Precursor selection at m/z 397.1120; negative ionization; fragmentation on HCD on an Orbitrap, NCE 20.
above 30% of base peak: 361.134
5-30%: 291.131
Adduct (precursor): [M+Cl]-. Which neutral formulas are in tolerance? C19H23ClF4 (+0.4 ppm), C14H20F6N2O2 (-0.8 ppm), C12H25F3N4OS2 (+1.1 ppm); 47 CHNOPSFCl formulas within 5 ppm. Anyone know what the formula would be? C14H20F6N2O2. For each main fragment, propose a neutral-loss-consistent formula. 361.134 C14H19F6N2O2-; 291.131 C11H17F6N2-. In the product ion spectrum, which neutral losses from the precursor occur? ClH (hydrogen chloride) to 361.134. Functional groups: amide; trifluoromethyl. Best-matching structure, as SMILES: CC1(C)CC(NC(=O)C(F)(F)F)CC(C)(CNC(=O)C(F)(F)F)C1. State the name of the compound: 2,2,2-trifluoro-N-({1,3,3-trimethyl-5-[(trifluoroacetyl)amino]cyclohexyl}methyl)acetamide.
